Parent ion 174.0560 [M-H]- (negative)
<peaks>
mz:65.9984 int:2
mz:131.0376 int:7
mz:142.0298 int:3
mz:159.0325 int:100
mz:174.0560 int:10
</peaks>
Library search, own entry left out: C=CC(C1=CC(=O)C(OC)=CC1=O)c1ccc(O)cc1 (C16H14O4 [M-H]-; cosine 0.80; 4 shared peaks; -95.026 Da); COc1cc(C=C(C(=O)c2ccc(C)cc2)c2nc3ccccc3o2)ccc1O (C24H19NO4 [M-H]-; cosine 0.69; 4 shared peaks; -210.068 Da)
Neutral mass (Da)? 175.0633
Elemental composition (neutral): C10H9NO2
Which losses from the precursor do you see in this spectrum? CH3 (a methyl radical) to 159.0325
Common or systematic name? 4-methoxy-2h-isoquinolin-1-one
Report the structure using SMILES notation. COc1c[nH]c(=O)c2ccccc12
Instrument: Orbitrap ID-X, MSn scans merged into one pseudo-MS2
Which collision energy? NCE 20/30/40/60 merged
